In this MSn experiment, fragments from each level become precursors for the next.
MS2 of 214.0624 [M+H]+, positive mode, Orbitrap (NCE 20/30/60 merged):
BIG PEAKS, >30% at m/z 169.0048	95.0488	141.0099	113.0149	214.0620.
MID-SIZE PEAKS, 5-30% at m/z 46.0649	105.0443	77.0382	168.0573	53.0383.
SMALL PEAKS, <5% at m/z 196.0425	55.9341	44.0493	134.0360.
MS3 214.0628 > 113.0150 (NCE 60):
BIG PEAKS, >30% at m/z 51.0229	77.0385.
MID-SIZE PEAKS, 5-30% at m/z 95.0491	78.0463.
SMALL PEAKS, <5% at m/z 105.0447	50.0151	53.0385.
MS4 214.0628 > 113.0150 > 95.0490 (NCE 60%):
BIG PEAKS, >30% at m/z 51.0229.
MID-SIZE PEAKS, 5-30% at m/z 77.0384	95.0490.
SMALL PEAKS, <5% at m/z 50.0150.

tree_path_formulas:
C10H13ClNO2+ -(C4H7NO2)-> C6H6Cl+
formula: C10H12ClNO2
smiles: CN(C)C(C(=O)O)c1ccc(Cl)cc1
